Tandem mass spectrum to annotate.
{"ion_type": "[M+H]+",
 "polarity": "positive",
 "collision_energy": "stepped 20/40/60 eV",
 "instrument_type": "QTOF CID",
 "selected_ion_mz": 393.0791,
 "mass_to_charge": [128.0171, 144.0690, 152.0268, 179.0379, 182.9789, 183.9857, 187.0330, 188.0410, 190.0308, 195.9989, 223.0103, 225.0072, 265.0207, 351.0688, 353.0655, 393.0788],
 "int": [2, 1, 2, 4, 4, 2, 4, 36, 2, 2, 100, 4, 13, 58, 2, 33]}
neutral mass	392.0710
precursor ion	C17H18ClN4O3S+
fragments	351.0688 C15H16ClN4O2S+, 265.0207 C12H10ClN2OS+, 223.0103 C10H8ClN2S+, 188.0410 C10H8N2S+, 187.0330 C10H7N2S+
neutral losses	C2H2O (ketene) to 351.0688
formula	C17H17ClN4O3S
rdbe	11
groups	amide, benzene ring, thiazole, aryl chloride
smiles	O=C(C)N(c1ccc(Cl)cc1)c1nc(Cn2c(C(C)C)noc2=O)cs1
